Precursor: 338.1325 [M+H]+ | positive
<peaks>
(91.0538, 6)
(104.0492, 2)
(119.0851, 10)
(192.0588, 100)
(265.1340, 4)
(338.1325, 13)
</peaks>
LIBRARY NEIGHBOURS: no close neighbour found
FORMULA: C19H19N3OS
FRAGMENTS: 192.0588 C9H10N3S+, 119.0851 C9H11+, 91.0538 C7H7+
DIAGNOSTIC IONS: 91.0538 = benzyl/tropylium
SMILES: CCC(C(=O)N(C)c1nnc(-c2ccccc2)s1)c1ccccc1
INSTRUMENT: Orbitrap ID-X
COLLISION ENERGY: NCE 30
